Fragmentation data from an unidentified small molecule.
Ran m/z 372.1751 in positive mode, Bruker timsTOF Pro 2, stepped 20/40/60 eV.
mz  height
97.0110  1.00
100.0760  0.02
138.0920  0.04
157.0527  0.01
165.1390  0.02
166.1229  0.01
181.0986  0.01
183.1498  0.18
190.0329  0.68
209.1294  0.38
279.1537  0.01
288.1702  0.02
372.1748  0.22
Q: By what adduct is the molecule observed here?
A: [M+H]+
Q: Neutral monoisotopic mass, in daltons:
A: 371.1667
Q: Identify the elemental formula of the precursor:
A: C20H26N3O2S+
Q: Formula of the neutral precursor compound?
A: C20H25N3O2S
Q: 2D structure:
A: O=C(c1cccn1Cc1cccs1)N1CCC(N2CCCCC2=O)CC1
